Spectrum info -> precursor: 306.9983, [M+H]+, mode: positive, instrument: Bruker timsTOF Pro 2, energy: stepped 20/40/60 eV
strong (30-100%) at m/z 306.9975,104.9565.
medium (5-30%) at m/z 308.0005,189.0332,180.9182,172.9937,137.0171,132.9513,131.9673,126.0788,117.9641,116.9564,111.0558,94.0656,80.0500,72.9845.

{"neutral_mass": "305.9900", "formula": "C10H11ClN2O3S2", "smiles": "O=S(=O)(Nc1cc(C(C)C)on1)c1ccc(Cl)s1", "name": "5-chloro-N-[5-(propan-2-yl)-1,2-oxazol-3-yl]thiophene-2-sulfonamide"}
